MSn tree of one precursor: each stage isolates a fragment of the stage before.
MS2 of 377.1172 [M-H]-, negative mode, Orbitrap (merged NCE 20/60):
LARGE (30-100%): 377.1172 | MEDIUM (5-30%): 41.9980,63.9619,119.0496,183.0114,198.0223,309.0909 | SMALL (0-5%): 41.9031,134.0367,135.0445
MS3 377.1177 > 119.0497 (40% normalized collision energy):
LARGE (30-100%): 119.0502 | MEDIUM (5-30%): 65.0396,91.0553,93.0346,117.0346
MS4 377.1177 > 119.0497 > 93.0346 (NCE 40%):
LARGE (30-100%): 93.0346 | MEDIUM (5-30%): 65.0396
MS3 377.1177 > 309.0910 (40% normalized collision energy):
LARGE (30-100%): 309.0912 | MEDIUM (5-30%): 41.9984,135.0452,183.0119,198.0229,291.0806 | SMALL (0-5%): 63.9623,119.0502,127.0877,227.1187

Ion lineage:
C18H21N2O5S- -(C10H14N2O4S)-> C8H7O- -(C2H2)-> C6H5O-
C18H21N2O5S- -(C4H4O)-> C14H17N2O4S-
FORMULA	C18H22N2O5S
SMILES	O=C(NS(=O)(=O)c1ccc2c(c1)CCO2)C1CCN(C(=O)C2CC2)CC1
